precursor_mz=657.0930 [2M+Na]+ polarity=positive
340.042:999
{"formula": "C16H12FNO3S", "instrument": "Bruker timsTOF Pro 2", "collision_energy": "20 eV", "ccs": "232.6"}
